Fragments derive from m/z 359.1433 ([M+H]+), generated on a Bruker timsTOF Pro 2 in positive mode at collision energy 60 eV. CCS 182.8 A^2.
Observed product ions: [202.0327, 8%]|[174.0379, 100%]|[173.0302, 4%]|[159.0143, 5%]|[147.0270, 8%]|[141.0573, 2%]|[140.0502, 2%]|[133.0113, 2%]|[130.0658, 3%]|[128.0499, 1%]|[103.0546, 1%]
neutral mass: 358.1351
precursor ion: C19H23N2O3S+
fragments: 202.0327 C11H8NOS+; 174.0379 C10H8NS+; 159.0143 C9H5NS+
formula: C19H22N2O3S
rdbe: 10
groups: carboxylic acid; amide; benzene ring; piperidine; thiazole
smiles: Cc1csc(-c2cccc(C(=O)N3CCCC(CCC(=O)O)C3)c2)n1
